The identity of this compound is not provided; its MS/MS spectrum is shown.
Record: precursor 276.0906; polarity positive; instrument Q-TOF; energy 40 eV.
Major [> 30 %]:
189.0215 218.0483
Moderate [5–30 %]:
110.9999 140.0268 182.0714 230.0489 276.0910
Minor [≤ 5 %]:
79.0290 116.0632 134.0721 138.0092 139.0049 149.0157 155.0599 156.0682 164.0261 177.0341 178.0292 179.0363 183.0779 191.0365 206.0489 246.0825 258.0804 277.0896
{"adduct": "[M+H]+", "formula": "C14H14ClN3O", "smiles": "OCC1CN(c2ccc(-c3ccccc3Cl)nn2)C1"}
